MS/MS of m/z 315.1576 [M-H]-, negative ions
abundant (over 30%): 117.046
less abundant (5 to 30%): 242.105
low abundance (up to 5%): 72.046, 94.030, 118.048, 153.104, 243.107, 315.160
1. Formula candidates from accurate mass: C15H20N6O2 (+0.3 ppm), C14H24F4O3 (-4.1 ppm), C13H25N4O3P (-4.9 ppm), C9H25ClN6O4 (+7.3 ppm), C10H26FN4O4P (-8.5 ppm); 30 CHNOPSFCl formulas within 10 ppm
2. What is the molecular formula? C15H20N6O2
3. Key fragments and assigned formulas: 242.105 C12H12N5O-, 72.046 C3H6NO-
4. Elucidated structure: N1(c2nnnn2-c2ccccc2)CCCC(O)(CC(=O)NC)C1
5. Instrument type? Bruker timsTOF Pro 2
6. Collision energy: 20/40/60 eV combined
7. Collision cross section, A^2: 169.7
